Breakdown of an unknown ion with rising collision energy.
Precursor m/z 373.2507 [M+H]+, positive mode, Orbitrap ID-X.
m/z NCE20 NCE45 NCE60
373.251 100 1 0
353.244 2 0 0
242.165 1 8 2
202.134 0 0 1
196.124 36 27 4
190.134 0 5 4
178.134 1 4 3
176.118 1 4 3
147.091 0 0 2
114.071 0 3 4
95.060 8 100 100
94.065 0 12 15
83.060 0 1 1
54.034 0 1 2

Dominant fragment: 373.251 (C20H30FN6+) at low energy, 95.060 (C5H7N2+) at high energy.
- Assigned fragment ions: 196.124 C10H15FN3+; 95.060 C5H7N2+; 94.065 C6H8N+
- Molecular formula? C20H29FN6
- Annotated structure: Cc1nc2c(c(N(C)CC3CC(F)CN3Cc3nccn3C)n1)CCCC2
